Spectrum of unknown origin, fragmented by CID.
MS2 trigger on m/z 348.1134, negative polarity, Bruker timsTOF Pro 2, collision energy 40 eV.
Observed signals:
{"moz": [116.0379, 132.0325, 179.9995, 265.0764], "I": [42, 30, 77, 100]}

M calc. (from [M-H]-): 348.1134 + 1.0073 = 349.1207 Da
Mass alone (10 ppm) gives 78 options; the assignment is C15H19N5O3S, error -0.5 ppm, RDBE 9.
Diagnostic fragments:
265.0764 C11H13N4O2S-, loss of C4H5NO
116.0379 C7H4N2-, loss of C8H14N3O3S
Bond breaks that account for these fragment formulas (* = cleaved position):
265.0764 *N1CCN(S(=O)(=O)c2c[nH]c3ncccc23)CC1
116.0379 *c1c[nH]c2ncccc12
Identified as N-cyclopropyl-4-{1H-pyrrolo[2,3-b]pyridine-3-sulfonyl}piperazine-1-carboxamide (C15H19N5O3S); SMILES: O=C(NC1CC1)N1CCN(S(=O)(=O)c2c[nH]c3ncccc23)CC1
